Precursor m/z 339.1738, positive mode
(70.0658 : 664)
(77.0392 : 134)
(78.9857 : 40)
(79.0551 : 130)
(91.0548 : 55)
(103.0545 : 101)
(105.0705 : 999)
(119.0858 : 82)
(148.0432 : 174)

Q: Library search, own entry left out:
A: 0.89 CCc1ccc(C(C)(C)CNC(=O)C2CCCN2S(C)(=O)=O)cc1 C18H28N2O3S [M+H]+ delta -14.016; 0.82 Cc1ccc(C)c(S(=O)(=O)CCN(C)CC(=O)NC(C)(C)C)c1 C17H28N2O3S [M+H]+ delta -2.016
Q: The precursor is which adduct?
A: [M+H]+
Q: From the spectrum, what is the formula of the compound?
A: C17H26N2O3S
Q: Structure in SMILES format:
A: Cc1ccc(C(C)(C)CNC(=O)C2CCCN2S(C)(=O)=O)cc1
Q: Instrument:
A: Bruker timsTOF Pro 2
Q: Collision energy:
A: 60 eV
Q: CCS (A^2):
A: 177.8
